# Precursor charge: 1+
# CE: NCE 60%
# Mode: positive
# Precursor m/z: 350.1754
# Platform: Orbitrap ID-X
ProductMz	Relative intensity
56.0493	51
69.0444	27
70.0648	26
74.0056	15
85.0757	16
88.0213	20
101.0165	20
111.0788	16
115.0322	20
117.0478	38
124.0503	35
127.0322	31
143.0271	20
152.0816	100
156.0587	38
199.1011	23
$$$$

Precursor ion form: [M+H]+. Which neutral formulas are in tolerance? C15H23N7OS (-1.0 ppm), C19H24FNO4 (-2.3 ppm), C9H26Cl2FN9 (+2.6 ppm), C14H27N3O5S (+2.8 ppm); 23 CHNOPSFCl formulas within 5 ppm. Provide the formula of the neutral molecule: C15H23N7OS. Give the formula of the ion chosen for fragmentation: C15H24N7OS+. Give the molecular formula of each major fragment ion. 156.0587 C6H10N3S+, 152.0816 C7H10N3O+, 56.0493 C3H6N+. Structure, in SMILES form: CCc1nsc(N2CCN(C(=O)Nc3cn(C)nc3CC)CC2)n1.
